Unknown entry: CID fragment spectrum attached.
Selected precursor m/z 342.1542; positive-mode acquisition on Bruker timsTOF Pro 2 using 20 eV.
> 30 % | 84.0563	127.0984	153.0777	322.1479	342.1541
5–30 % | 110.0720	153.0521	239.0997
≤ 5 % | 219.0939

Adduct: [M+H]+
Precursor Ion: C15H19F3N5O+
Fragments: 153.0777 C6H9N4O+; 127.0984 C5H11N4+; 84.0563 C3H6N3+
Formula: C15H18F3N5O
Rdbe: 8
Groups: urea; benzene ring; trifluoromethyl
Smiles: CC(NC(=O)NCCc1ccc(C(F)(F)F)cc1)c1nncn1C
